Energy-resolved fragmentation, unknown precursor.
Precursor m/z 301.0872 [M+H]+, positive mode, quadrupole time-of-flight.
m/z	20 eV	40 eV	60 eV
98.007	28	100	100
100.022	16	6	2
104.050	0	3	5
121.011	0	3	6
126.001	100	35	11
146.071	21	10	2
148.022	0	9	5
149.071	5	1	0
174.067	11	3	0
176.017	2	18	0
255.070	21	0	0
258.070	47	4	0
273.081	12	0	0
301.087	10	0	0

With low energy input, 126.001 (C5H4NOS+) is the prominent product ion; with high energy input, 98.007 (C4H4NS+) is.
Formula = C13H12N6OS
Smiles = Cc1ncc(C(=O)Nc2cccc(-n3nnnc3C)c2)s1
Name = 2-methyl-N-[3-(5-methyl-1H-1,2,3,4-tetrazol-1-yl)phenyl]-1,3-thiazole-5-carboxamide
